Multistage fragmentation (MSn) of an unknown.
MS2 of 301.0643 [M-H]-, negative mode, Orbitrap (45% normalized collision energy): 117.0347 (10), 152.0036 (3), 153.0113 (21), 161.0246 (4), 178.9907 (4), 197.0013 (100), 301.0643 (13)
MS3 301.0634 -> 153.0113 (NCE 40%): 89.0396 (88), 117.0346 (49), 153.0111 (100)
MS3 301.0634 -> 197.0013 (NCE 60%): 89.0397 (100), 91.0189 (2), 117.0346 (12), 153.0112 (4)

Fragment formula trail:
C17H14ClO3- -(C9H8O2)-> C8H6ClO-
C17H14ClO3- -(C8H8)-> C9H6ClO3-
Question: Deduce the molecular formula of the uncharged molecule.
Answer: C17H15ClO3
Question: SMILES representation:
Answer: O=C(C=Cc1ccc(Cl)c(O)c1)OCCc1ccccc1
